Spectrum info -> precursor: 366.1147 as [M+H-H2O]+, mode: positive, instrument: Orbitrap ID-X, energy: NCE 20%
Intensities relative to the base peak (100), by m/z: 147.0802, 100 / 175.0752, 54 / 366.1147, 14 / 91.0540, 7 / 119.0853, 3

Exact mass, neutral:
383.1191
Formulas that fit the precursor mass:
C16H21F4NO3S (+0.4 ppm), C21H21NO4S (-3.0 ppm), C11H25ClF3N5S2 (-3.2 ppm); 61 CHNOPSFCl formulas within 5 ppm
From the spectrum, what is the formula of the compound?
C21H21NO4S
Formula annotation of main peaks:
175.0752 C11H11O2+, 147.0802 C10H11O+, 91.0540 C7H7+
Identify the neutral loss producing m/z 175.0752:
C10H9NOS
Annotated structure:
COc1ccccc1C1(C(=O)NCC(O)(c2ccsc2)c2ccco2)CC1
